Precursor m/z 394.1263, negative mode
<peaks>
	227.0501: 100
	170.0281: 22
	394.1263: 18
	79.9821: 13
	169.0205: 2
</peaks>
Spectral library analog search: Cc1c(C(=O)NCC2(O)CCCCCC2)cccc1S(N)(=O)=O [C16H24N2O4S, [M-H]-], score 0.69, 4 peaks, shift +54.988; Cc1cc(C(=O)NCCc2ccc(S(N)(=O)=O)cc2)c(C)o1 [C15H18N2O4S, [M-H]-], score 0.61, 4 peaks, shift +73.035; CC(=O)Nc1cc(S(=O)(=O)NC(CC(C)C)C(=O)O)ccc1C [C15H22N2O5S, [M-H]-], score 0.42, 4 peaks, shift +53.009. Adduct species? [M-H]-. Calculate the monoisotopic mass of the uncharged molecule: 395.1337. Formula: C18H25N3O3S2. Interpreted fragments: 170.0281 C7H8NO2S-, 79.9821 H2NO2S-. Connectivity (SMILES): Cc1ccc(S(N)(=O)=O)cc1C(=O)N(C)C(C)c1sc(C(C)C)nc1C. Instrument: Bruker timsTOF Pro 2. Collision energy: 20/40/60 eV combined. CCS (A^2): 200.9.
